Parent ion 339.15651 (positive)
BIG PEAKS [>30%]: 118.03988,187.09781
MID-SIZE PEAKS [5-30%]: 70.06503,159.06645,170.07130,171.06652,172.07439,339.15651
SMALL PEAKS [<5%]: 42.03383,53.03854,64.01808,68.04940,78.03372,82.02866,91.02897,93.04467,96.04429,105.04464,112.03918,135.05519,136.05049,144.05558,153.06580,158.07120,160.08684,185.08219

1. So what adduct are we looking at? [M+H]+
2. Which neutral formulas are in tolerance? C17H18N6O2 (+0.3 ppm), C15H28FO3PS (+3.4 ppm), C16H31ClOS2 (-3.7 ppm), C15H23N4O3P (-4.6 ppm); 28 CHNOPSFCl formulas within 5 ppm
3. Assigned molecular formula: C17H18N6O2
4. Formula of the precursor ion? C17H19N6O2+
5. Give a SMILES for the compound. CNC(=O)c1cc(OC2CCN(c3ncnc4[nH]ccc34)C2)ccn1
6. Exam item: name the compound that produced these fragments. 4-((1-(7H-Pyrrolo[2,3-d]pyrimidin-4-yl)pyrrolidin-3-yl)oxy)-N-methylpicolinamide
7. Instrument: Orbitrap ID-X, MSn scans merged into one pseudo-MS2
8. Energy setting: merged NCE 20/30/40/60
